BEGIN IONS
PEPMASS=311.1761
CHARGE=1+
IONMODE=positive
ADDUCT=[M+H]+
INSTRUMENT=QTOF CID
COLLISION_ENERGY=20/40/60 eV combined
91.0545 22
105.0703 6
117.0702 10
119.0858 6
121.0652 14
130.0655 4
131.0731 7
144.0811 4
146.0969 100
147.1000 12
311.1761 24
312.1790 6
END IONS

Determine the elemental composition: C19H22N2O2. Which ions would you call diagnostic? 91.0545 = benzyl/tropylium. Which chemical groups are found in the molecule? amide, methoxy, tertiary amine, benzene ring. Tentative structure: c1cccc(OC)c1CNC(=O)CN1CCc2ccccc2C1.
